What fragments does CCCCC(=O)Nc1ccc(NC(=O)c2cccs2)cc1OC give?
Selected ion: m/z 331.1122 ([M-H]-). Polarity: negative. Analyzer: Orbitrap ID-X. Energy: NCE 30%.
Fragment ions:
"Ion m/z","RelativeIntensity","assignment"
"82.9955","38","C4H3S-"
"148.0271","5",""
"163.0506","2","C8H7N2O2-"
"175.0143","3",""
"189.1024","8","C11H13N2O-"
"215.0816","21","C12H11N2O2-"
"232.0301","5","C11H8N2O2S-"
"232.0844","5","C12H12N2O3-"
"247.1079","100","C13H15N2O3-"
"316.0876","3","C16H16N2O3S-"
"331.1113","31","C17H19N2O3S-"
